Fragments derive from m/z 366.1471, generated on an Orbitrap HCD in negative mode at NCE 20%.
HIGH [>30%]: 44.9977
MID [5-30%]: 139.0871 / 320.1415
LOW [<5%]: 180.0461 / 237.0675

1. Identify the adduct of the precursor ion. [M+HCOO]-
2. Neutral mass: 321.1489
3. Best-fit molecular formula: C16H20FN3O3
4. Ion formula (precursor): C17H21FN3O5-
5. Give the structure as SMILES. COc1cc(F)cc(CNC(=O)N2CCN(C3CC3)C(=O)C2)c1
